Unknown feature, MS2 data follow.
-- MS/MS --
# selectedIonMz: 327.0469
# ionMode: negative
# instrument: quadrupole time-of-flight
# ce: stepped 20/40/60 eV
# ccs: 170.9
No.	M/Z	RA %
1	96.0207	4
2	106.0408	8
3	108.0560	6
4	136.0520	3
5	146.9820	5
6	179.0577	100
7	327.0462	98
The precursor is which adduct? [M-H]-
Uncharged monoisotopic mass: 328.0539
Peak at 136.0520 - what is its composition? C6H6N3O-
The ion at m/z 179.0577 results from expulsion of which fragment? C6H3ClF2
Give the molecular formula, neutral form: C13H11ClF2N4O2
Output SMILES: O=C(NC1CCOC1c1ncn[nH]1)c1cc(F)c(F)cc1Cl
